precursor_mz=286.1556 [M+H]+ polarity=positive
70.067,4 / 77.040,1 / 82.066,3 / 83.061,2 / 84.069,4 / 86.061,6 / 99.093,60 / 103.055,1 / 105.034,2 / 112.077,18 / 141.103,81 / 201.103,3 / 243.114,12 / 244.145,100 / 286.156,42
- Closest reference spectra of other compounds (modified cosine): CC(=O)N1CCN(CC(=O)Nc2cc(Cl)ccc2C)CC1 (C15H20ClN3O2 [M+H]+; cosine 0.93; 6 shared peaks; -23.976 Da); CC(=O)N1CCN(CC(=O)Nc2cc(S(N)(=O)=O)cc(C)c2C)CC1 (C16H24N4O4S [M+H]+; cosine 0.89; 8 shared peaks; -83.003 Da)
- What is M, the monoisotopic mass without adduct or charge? 285.1477
- Possible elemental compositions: C16H19N3O2 (+2.1 ppm), C11H19F4N3O (+6.7 ppm), C9H16FN9O (+7.5 ppm); 21 CHNOPSFCl formulas within 10 ppm
- So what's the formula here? C16H19N3O2
- Precursor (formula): C16H20N3O2+
- Name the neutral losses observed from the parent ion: C2H2O (ketene) to 244.145
- What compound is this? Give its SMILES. CC(=O)N1CCN(Cc2cc(-c3ccccc3)on2)CC1
- Which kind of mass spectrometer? Bruker timsTOF Pro 2
- Energy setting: stepped 20/40/60 eV
- CCS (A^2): 173.5
